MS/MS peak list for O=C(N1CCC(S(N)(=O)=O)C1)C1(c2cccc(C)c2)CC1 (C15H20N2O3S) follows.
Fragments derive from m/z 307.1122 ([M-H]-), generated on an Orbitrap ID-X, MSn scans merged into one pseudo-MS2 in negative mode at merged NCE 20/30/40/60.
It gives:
# BIG PEAKS [>30%]
61.9700 [NOS-] 79.9806 [H2NO2S-] 307.1122 [C15H19N2O3S-]
# MID-SIZE PEAKS [5-30%]
63.9619 [O2S-]
# SMALL PEAKS [<5%]
78.9728 [HNO2S-]
